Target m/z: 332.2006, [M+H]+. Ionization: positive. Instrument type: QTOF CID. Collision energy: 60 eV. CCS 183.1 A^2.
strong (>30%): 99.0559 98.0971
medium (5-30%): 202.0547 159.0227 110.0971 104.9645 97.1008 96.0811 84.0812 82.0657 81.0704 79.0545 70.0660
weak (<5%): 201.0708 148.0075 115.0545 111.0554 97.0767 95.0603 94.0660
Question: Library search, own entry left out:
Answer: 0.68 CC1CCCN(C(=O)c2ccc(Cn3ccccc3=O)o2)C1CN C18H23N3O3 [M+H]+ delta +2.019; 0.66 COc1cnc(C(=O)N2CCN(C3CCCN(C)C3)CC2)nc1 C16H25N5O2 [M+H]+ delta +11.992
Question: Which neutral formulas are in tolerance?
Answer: C15H29N3O3S (+1.1 ppm), C10H24F3N7O2 (-3.1 ppm), C13H28F3N3OS (+8.5 ppm); 21 CHNOPSFCl formulas within 10 ppm
Question: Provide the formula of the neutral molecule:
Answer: C15H29N3O3S
Question: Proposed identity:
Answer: 2-(4-amino-2-methylpiperidin-1-yl)-N-(4-methylcyclohexyl)-2-oxoethane-1-sulfonamide
Question: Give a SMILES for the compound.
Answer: O=C(CS(=O)(=O)NC1CCC(C)CC1)N1CCC(N)CC1C
